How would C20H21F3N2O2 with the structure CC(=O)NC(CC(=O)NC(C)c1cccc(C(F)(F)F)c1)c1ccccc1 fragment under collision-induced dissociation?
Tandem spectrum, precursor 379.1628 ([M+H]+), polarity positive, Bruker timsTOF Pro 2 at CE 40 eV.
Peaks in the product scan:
Peak: 106.0654, Intensity: 100 (C7H8N+)
Peak: 173.0578, Intensity: 93 (C9H8F3+)
Peak: 131.0496, Intensity: 73 (C9H7O+)
Peak: 148.0760, Intensity: 31 (C9H10NO+)
Peak: 153.0515, Intensity: 30 (C9H7F2+)
Peak: 133.0450, Intensity: 14 (C9H6F+)
Peak: 103.0546, Intensity: 10 (C8H7+)
Peak: 105.0702, Intensity: 9 (C8H9+)
Peak: 188.0684, Intensity: 6 (C9H9F3N+)
Peak: 79.0545, Intensity: 3 (C6H7+)
Peak: 91.0548, Intensity: 2 (C7H7+)
